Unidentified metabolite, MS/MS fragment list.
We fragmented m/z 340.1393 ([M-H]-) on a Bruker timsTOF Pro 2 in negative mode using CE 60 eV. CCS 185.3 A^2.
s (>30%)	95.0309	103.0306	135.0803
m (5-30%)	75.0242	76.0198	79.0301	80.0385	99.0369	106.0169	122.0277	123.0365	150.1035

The [M-H]- assignment implies a neutral mass of 340.1393 + 1.0073 = 341.1466 Da.
Formula: C15H18F3N5O, +0.7 ppm, RDBE 8 (one of 45 candidates at 10 ppm).
What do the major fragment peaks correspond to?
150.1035 C8H12N3-, loss of C7H5F3N2O
123.0365 C6H4FN2-, loss of C9H13F2N3O
103.0306 C6H3N2-, loss of C9H14F3N3O
80.0385 C4H4N2-, loss of C11H13F3N3O
79.0301 C4H3N2-, loss of C11H14F3N3O
76.0198 C5H2N-, loss of C10H15F3N4O
Portions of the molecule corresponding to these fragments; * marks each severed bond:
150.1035 *Nc1c2c(nn1C)CCCC2
The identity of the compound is C(F)(F)(F)Cn1ccc(CC(=O)Nc2c3c(nn2C)CCCC3)n1, formula C15H18F3N5O.
